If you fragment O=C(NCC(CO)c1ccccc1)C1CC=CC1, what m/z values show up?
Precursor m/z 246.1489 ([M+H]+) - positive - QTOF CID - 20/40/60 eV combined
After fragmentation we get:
67.055 3 C5H7+
91.054 85 C7H7+
95.049 15 C6H7O+
96.081 3 C6H10N+
115.055 36 C9H7+
117.070 100 C9H9+
124.076 11 C7H10NO+
134.097 37 C9H12N+
152.107 32 C9H14NO+
228.139 76 C15H18NO+
246.149 16 C15H20NO2+
CCS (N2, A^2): 156.9
